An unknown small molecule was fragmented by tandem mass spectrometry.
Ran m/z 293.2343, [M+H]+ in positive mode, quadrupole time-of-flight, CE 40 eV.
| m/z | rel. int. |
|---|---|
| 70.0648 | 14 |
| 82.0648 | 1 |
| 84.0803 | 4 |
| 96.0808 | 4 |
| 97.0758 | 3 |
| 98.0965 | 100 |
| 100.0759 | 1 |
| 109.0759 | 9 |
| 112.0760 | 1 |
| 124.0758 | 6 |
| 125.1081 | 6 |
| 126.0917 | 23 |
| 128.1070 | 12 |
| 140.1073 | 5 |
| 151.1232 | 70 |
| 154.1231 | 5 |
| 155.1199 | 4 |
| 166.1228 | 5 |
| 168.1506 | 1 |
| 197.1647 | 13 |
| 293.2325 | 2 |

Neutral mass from [M+H]+: 293.2343 - 1.0073 = 292.2270 Da.
Formula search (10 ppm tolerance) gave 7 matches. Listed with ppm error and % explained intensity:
C13H29FN4O2 -1.5 ppm, 46%
C16H28N4O +2.4 ppm, 100%
C14H33N2O2P -3.2 ppm, 46%
C9H25FN10 +7.7 ppm, 63%
C13H32N4OS -9.1 ppm, 46%
The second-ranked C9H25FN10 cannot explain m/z 155.1199, whereas C16H28N4O assigns it as C8H15N2O+.
Most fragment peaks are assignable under C16H28N4O, so it is kept (+2.4 ppm, RDBE 5).
Formulas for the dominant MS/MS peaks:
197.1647 C11H21N2O+, loss of C5H8N2
151.1232 C9H15N2+, loss of C7H14N2O
126.0917 C7H12NO+, loss of C9H17N3
98.0965 C6H12N+, loss of C10H17N3O
70.0648 C4H8N+, loss of C12H21N3O
Fragment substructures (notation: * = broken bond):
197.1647 *CC(C)CNC(=O)C1CCCN(C)C1
151.1232 *CC(C)Cn1nc(C)cc1C
126.0917 *C(=O)C1CCCN(C)C1
98.0965 *C1CCCN(C)C1
Assigned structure c1(C)cc(C)nn1CC(C)CNC(=O)C1CCCN(C)C1; molecular formula C16H28N4O.
